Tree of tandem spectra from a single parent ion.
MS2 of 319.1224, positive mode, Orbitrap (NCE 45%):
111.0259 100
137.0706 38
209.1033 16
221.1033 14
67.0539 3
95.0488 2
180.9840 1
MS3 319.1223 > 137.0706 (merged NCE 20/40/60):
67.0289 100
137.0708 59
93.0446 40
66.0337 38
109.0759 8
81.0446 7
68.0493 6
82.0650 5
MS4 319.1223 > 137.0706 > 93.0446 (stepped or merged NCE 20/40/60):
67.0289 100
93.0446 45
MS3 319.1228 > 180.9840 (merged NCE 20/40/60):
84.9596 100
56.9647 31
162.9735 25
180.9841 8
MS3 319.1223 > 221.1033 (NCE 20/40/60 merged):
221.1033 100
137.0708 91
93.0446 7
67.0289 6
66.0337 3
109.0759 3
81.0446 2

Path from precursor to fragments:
C15H19N4O2S+ -(C5H6S)-> C10H13N4O2+
Question: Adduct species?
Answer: [M+H]+
Question: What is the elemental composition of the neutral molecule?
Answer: C15H18N4O2S
Question: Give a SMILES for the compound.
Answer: c1(N2CCOCC2)cc(C(=O)NCCc2cccs2)ncn1
